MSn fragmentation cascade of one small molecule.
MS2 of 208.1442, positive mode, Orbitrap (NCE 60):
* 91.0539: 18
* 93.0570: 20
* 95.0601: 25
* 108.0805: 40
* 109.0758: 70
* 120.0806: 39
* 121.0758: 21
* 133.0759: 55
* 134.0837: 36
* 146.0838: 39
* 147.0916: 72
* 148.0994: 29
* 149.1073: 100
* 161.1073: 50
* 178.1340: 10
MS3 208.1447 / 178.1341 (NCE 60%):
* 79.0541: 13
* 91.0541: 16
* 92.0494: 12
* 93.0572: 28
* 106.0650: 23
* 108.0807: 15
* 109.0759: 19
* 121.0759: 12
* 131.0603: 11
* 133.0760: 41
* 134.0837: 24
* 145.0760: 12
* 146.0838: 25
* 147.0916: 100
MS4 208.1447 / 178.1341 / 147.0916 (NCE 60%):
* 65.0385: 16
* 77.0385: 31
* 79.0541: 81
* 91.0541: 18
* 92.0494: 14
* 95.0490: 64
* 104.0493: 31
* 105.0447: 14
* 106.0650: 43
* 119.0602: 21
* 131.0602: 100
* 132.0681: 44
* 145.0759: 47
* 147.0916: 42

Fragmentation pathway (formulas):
C11H18N3O+, minus CH2O gives C10H16N3+, minus CH5N gives C9H11N2+
1. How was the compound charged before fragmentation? [M+H]+
2. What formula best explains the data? C11H17N3O
3. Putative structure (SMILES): C12(CCOCC1)NCCc1c2ncn1C
